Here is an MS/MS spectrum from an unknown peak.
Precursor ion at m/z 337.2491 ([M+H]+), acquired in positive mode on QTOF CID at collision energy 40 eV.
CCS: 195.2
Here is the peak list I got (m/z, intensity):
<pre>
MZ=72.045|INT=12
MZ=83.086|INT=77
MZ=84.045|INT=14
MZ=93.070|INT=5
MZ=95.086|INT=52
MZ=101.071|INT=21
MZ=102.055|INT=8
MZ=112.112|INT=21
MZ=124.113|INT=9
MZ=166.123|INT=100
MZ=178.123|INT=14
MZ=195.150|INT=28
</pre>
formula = C19H32N2O3
smiles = COC1(CNC(=O)C2CN(C(=O)C3CCCCC3)C2)CCCCC1
name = 1-cyclohexanecarbonyl-N-[(1-methoxycyclohexyl)methyl]azetidine-3-carboxamide
